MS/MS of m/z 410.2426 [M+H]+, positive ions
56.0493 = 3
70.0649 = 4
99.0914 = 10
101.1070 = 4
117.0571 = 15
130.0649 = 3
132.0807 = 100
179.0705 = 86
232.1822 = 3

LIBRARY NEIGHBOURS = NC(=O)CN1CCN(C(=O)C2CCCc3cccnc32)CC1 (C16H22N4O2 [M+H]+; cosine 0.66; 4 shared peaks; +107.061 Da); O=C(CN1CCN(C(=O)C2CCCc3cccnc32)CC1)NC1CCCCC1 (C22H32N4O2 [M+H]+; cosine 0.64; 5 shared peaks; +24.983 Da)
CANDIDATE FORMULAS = C17H28FN9O2 (+0.8 ppm), C17H36N3O6P (+2.8 ppm), C24H31N3O3 (-3.0 ppm), C11H30F3N9O4 (-4.8 ppm); 29 CHNOPSFCl formulas within 5 ppm
FORMULA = C24H31N3O3
PRECURSOR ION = C24H32N3O3+
FRAGMENTS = 179.0705 C10H11O3+; 132.0807 C9H10N+; 117.0571 C8H7N+; 101.1070 C5H13N2+; 99.0914 C5H11N2+; 70.0649 C4H8N+
CLASS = Benzoic acids and derivatives
SMILES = CC(C)c1cc(C(=O)N2Cc3ccc(CN4CCN(C)CC4)cc3C2)c(O)cc1O
NAME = Onalespib
INSTRUMENT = Orbitrap ID-X
COLLISION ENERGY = 60% (normalized)
